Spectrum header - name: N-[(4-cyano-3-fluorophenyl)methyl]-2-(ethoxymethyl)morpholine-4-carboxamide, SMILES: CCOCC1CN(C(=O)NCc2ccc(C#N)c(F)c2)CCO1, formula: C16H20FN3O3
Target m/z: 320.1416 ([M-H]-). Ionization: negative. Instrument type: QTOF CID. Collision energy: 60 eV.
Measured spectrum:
mass/charge,I(rel) [%],label
120.025,100,C7H3FN-
100.019,42,C7H2N-
74.003,5,
